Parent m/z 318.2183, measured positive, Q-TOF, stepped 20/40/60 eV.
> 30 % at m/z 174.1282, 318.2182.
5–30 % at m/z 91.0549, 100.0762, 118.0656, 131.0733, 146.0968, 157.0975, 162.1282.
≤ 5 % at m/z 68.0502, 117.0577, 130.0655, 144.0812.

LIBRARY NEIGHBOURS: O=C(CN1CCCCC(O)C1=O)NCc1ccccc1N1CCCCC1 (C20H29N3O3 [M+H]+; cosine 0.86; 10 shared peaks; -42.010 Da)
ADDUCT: [M+H]+
FORMULA: C18H27N3O2
FRAGMENTS: 174.1282 C12H16N+, 146.0968 C10H12N+, 118.0656 C8H8N+
SMILES: COC1CNC(C(=O)NCc2ccccc2N2CCCCC2)C1
NAME: (2R,4S)-4-methoxy-N-{[2-(piperidin-1-yl)phenyl]methyl}pyrrolidine-2-carboxamide
